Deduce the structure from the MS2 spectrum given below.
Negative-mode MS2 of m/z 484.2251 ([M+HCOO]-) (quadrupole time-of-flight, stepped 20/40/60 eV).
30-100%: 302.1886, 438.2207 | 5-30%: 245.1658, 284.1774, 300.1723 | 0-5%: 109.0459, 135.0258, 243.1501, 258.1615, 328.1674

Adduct [M+HCOO]- -> M = 484.2251 - 44.9982 = 439.2269 Da
At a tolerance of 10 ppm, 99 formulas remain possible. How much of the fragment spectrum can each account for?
C23H32F3N3S 0.0 ppm, 100%
C25H30FN3O3 -0.5 ppm, 100%
C21H29N9S +0.5 ppm, 100%
C28H29N3O2 +2.1 ppm, 100%
C23H30ClN7 +4.0 ppm, 100%
Explained-intensity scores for C25H30FN3O3 and C21H29N9S are indistinguishable; the molecular formula is C25H30FN3O3 (-0.5 ppm, RDBE 12).
Assigned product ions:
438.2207 C25H29FN3O3-, loss of formic acid from the adduct (CH2O2)
284.1774 C17H22N3O-, loss of C9H9FO4
258.1615 C15H20N3O-, loss of C11H11FO4
245.1658 C15H21N2O-, loss of C11H10FNO4
243.1501 C15H19N2O-, loss of C11H12FNO4
135.0258 C8H4FO-, loss of C18H27N3O4
Confirmed: CC1CC(NC(=O)C2CC(O)CN2C(=O)Cc2ccccc2F)CN1Cc1ccccc1 (C25H30FN3O3).
